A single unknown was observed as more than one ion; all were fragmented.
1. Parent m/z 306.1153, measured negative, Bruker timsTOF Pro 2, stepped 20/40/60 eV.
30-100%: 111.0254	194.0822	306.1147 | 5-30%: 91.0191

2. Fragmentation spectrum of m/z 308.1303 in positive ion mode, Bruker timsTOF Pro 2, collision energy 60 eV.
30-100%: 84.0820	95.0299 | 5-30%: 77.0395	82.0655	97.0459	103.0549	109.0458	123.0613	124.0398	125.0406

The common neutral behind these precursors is 307.1226 from 306.1153 as [M-H]-; 307.1230 from 308.1303 as [M+H]+.
- Top-ranked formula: C16H18FNO4
- Formula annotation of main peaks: from the [M-H]- precursor, 194.0822 C10H12NO3-, 111.0254 C6H4FO-, 91.0191 C6H3O-
- Predicted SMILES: O=C(O)C1CC1C(=O)N1CCC(Oc2ccc(F)cc2)CC1
